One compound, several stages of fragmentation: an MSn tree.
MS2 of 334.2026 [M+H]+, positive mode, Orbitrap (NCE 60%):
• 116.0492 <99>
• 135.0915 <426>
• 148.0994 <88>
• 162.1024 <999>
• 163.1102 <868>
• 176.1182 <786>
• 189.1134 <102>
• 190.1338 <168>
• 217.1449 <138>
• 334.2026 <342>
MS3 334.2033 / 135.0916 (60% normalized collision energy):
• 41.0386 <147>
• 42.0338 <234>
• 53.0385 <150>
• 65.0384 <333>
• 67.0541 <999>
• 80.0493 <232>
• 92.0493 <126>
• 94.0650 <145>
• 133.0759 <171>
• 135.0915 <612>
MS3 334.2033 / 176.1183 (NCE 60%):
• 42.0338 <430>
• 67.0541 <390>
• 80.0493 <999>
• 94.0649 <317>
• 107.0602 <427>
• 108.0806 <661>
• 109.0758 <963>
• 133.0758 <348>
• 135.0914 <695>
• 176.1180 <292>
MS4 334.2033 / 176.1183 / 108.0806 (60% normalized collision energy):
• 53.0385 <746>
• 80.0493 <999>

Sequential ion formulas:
C20H24N5+, minus C12H13N3 gives C8H11N2+
C20H24N5+, minus C10H10N2 gives C10H14N3+
FORMULA: C20H23N5
SMILES: Cc1nc2c(c(N3CCN(Cc4ccc(C#N)cc4)CC3)n1)CCC2
